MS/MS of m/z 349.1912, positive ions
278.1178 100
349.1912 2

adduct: [M+H]+
neutral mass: 348.1838
candidate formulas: C22H24N2O2 (+0.4 ppm), C9H23F3N8O3 (-1.7 ppm), C15H21FN8O (+4.8 ppm); 22 CHNOPSFCl formulas within 5 ppm
formula: C22H24N2O2
fragments: 278.1178 C18H16NO2+
rdbe: 12
class: Benzene and substituted derivatives / Styrenes
smiles: Cc1ccc(C(=CCN2CCCC2)c2cccc(C=CC(=O)O)n2)cc1
name: Acrivastine
instrument: Orbitrap ID-X
collision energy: 20% (normalized)
